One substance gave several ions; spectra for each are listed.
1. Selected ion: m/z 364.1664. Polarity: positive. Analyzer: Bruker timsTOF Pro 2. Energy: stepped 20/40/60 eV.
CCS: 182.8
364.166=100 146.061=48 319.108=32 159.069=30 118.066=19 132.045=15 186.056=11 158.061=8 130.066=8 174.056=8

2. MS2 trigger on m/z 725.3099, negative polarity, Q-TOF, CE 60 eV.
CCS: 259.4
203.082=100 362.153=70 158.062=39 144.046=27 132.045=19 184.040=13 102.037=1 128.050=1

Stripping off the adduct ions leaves 363.1591 from 364.1664 as [M+H]+; 363.1586 from 725.3099 as [2M-H]-.
Formula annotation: C21H21N3O3
Which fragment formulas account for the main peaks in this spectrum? from the [M+H]+ precursor, 319.108 C19H15N2O3+; 159.069 C10H9NO+; 146.061 C9H8NO+; 132.045 C8H6NO+; 118.066 C8H8N+
Resolved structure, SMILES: CCNC(=O)c1ccc(C)c(NC(=O)Cn2ccc(=O)c3ccccc32)c1
